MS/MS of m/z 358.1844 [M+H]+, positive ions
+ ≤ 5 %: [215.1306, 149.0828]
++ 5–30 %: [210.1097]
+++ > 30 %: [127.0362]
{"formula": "C19H21F2N5", "groups": "tertiary amine, nitrile, benzene ring, piperidine, aryl fluoride", "smiles": "Cc1nnc(NC2CCN(Cc3ccc(F)c(F)c3)CC2)c(C#N)c1C", "name": "3-({1-[(3,4-difluorophenyl)methyl]piperidin-4-yl}amino)-5,6-dimethylpyridazine-4-carbonitrile", "instrument": "Bruker timsTOF Pro 2", "collision_energy": "40 eV", "ccs": "184.2"}
